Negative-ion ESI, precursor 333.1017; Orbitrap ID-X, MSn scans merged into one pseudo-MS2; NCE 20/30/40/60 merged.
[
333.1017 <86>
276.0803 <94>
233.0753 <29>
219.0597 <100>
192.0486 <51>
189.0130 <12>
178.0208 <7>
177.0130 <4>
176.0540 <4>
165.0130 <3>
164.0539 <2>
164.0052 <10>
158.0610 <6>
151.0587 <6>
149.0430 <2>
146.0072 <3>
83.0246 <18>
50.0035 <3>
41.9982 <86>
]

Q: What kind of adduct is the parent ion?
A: [M-H]-
Q: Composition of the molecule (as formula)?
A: C15H18N4O3S
Q: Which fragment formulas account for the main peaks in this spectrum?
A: 276.0803 C13H14N3O2S-; 233.0753 C12H13N2OS-; 219.0597 C11H11N2OS-; 189.0130 C9H5N2OS-; 178.0208 C8H6N2OS-; 164.0052 C7H4N2OS-; 83.0246 C3H3N2O-; 41.9982 CNO-
Q: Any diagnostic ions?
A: 41.9982 = cyanate
Q: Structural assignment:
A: O=C(NC)NC(=O)Cn1cnc2sc3c(c2c1=O)CCCCC3
